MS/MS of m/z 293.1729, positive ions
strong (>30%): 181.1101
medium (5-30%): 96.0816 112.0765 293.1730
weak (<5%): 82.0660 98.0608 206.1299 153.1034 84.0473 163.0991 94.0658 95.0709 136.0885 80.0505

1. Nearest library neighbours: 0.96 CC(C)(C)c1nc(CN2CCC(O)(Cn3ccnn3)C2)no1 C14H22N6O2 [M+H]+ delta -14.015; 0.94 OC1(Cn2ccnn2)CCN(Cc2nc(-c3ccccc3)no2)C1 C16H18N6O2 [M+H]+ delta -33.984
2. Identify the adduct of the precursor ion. [M+H]+
3. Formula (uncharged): C13H20N6O2
4. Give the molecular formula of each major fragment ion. 181.1101 C8H13N4O+, 112.0765 C6H10NO+, 98.0608 C5H8NO+, 96.0816 C6H10N+, 82.0660 C5H8N+
5. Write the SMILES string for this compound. CCCc1nc(CN2CCC(O)(Cn3ccnn3)C2)no1
6. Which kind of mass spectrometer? Bruker timsTOF Pro 2
7. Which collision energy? 20/40/60 eV combined
